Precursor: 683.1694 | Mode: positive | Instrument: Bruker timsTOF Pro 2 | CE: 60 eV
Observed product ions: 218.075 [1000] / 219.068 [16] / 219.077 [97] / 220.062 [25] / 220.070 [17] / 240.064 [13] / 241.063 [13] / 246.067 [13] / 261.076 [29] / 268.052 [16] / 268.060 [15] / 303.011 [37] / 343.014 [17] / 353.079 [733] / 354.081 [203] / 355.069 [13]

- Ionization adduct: [2M+Na]+
- Molecular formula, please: C14H14N6O2S
- Determine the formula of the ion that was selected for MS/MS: C28H28N12NaO4S2+
- Deduced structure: Cc1cc2c(N3CCCC3c3nc(C(N)=O)no3)ncnc2s1
